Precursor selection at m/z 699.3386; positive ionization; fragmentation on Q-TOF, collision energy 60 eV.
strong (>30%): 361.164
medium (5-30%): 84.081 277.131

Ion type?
[2M+Na]+
Elemental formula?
C19H22N4O2
Write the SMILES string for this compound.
Cc1nc(C2(NC(=O)CCc3c[nH]c4ccccc34)CCCC2)no1
Exam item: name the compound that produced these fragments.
3-(1H-indol-3-yl)-N-[1-(5-methyl-1,2,4-oxadiazol-3-yl)cyclopentyl]propanamide
